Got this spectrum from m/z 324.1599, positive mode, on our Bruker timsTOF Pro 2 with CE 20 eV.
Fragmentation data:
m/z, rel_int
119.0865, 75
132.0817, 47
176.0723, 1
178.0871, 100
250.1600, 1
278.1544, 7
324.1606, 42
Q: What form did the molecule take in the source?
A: [M+H]+
Q: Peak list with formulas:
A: 278.1544 C19H20NO+, 178.0871 C10H12NO2+, 132.0817 C9H10N+, 119.0865 C9H11+
Q: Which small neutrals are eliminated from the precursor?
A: CH2O2 (formic acid (or H2O + CO)) to 278.1544
Q: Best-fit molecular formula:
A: C20H21NO3
Q: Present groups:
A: carboxylic acid, amide, benzene ring
Q: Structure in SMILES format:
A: Cc1ccc(C)c(CC(=O)N2CCC(C(=O)O)c3ccccc32)c1
